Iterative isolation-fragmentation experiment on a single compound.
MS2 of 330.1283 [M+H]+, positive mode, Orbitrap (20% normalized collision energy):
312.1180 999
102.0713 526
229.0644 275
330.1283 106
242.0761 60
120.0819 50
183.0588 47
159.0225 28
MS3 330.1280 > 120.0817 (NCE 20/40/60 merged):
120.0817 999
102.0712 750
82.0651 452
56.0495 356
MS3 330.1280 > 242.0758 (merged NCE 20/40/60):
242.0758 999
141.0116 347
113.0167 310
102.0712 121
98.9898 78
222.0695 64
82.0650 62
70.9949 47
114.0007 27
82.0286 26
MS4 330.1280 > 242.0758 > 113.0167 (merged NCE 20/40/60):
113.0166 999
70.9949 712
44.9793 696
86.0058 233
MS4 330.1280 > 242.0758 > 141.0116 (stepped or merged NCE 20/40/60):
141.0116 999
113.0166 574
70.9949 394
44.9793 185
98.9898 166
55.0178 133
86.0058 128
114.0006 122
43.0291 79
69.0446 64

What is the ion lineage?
C14H21FN3O3S+ -(C9H10N2O2S)-> C5H11FNO+
C14H21FN3O3S+ -(C4H8O2)-> C10H13FN3OS+ -(C6H8FNO)-> C4H5N2S+
C14H21FN3O3S+ -(C4H8O2)-> C10H13FN3OS+ -(C5H8FN)-> C5H5N2OS+
- Determine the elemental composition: C14H20FN3O3S
- Can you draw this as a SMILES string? CC(C)C(=O)Nc1nc(CC(=O)N2CC(F)CC2CO)cs1
